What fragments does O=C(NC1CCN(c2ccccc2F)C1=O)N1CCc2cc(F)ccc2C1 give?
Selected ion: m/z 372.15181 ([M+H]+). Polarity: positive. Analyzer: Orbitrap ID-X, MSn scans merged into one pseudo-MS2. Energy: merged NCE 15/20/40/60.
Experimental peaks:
221.07211;100 "C11H10FN2O2+"
152.08689;94 "C9H11FN+"
178.06623;51 "C10H9FNO+"
372.15112;40 "C20H20F2N3O2+"
160.05544;35 "C10H7FN+"
193.07718;28 "C10H10FN2O+"
135.06016;27 "C9H8F+"
122.03990;24 "C7H5FN+"
124.05552;17 "C7H7FN+"
150.07120;13 "C9H9FN+"
75.02285;10 "C6H3+"
117.05719;7 "C8H7N+"
123.06033;7 "C8H8F+"
132.08064;6 "C9H10N+"
115.05399;6 "C9H7+"
133.04459;5 "C9H6F+"
